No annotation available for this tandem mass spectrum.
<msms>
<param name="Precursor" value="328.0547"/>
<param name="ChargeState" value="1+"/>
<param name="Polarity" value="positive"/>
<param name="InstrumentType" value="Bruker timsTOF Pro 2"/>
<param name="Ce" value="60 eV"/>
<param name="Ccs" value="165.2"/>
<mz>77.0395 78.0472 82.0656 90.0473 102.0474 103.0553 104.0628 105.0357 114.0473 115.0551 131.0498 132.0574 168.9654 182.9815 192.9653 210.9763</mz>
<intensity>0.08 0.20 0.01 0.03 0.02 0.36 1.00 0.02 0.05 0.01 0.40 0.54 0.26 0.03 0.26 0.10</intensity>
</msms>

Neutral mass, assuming [M+H]+: 328.0547 - 1.0073 = 327.0474 Da.
Allowing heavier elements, C14H18BrNO3 fits at +1.3 ppm (RDBE 6).
Formulas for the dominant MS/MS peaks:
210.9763 C9H8BrO+, loss of C5H11NO2
192.9653 C9H6Br+, loss of C5H13NO3
168.9654 C7H6Br+, loss of C7H13NO3
132.0574 C9H8O+, loss of C5H11BrNO2
131.0498 C9H7O+, loss of C5H12BrNO2
114.0473 C9H6+, loss of C5H13BrNO3
104.0628 C8H8+, loss of C6H11BrNO3
103.0553 C8H7+, loss of C6H12BrNO3
77.0395 C6H5+, loss of C8H14BrNO3; phenyl
Q: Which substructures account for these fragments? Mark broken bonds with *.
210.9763 *C(=O)c1cc(Br)ccc1CC
168.9654 *Cc1ccc(Br)cc1*
132.0574 *C(=O)c1cc(*)ccc1CC
131.0498 *C(=O)c1cc(*)ccc1CC
Result: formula C14H18BrNO3, SMILES CCc1ccc(Br)cc1C(=O)N1CC(O)CC(O)C1
